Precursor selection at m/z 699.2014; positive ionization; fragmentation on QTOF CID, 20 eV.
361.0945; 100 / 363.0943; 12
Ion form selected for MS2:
[2M+Na]+
Which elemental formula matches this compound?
C14H18N4O4S
